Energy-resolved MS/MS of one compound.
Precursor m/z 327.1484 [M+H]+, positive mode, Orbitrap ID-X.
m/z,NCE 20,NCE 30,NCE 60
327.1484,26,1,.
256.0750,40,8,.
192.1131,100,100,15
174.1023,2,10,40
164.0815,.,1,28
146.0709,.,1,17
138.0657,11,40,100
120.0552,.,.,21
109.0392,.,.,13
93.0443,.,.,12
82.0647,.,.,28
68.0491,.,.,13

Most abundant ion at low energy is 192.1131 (C10H14N3O+); at high energy it is 138.0657 (C6H8N3O+).
Formula	C14H22N4O3S
Smiles	O=S(=O)(C1CCN(c2nccc(CO)n2)CC1)N1CCCC1
Name	{2-[4-(pyrrolidine-1-sulfonyl)piperidin-1-yl]pyrimidin-4-yl}methanol
